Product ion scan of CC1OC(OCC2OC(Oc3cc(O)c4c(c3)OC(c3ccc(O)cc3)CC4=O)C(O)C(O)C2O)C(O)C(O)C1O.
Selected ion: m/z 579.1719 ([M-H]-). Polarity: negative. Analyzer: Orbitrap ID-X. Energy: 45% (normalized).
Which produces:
151.004; 1.000 (C7H3O4-) / 271.060; 0.867 (C15H11O5-) / 119.050; 0.133 (C8H7O-) / 177.019; 0.065 (C9H5O4-) / 145.030; 0.046 (C9H5O2-) / 125.025; 0.043 (C6H5O3-) / 107.014; 0.041 (C6H3O2-) / 93.035; 0.038 (C6H5O-) / 193.014; 0.035 (C9H5O5-) / 235.024; 0.030 (C11H7O6-) / 165.019; 0.027 (C8H5O4-) / 313.070; 0.025 / 175.004; 0.022 (C9H3O4-)
